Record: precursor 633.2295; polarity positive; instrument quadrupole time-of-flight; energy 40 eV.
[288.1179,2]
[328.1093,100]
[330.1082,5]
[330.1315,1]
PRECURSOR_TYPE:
[2M+Na]+
Neutral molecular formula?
C15H19N3O2S
Assign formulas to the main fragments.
328.1093 C15H19N3NaO2S+
